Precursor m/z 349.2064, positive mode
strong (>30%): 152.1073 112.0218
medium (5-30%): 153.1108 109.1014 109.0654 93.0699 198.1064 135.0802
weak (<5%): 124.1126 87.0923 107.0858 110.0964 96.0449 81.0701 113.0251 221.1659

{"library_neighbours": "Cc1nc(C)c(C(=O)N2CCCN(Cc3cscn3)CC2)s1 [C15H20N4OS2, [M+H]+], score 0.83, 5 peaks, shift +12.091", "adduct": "[M+H]+", "formula": "C18H28N4OS", "groups": "amide; secondary amine; tertiary amine; piperidine; piperazine; pyrrolidine; thiazole", "smiles": "Cc1ncc(CN2CCN(C(=O)CC3CC4CCC(C3)N4)CC2)s1", "name": "2-{8-azabicyclo[3.2.1]octan-3-yl}-1-{4-[(2-methyl-1,3-thiazol-5-yl)methyl]piperazin-1-yl}ethan-1-one", "instrument": "Bruker timsTOF Pro 2", "collision_energy": "40 eV", "ccs": "284.3"}
